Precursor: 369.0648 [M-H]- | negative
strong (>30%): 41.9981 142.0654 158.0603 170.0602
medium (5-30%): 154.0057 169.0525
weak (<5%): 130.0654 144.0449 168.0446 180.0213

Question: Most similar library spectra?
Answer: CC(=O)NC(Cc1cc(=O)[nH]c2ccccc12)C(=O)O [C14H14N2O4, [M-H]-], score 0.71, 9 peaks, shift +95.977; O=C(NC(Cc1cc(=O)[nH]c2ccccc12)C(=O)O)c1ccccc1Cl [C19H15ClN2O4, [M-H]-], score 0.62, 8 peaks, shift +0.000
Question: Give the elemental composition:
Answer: C19H15ClN2O4
Question: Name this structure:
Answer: rebamipide
Question: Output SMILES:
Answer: O=C(NC(Cc1cc(=O)[nH]c2ccccc12)C(=O)O)c1ccc(Cl)cc1
Question: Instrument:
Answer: Orbitrap ID-X
Question: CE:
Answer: NCE 60
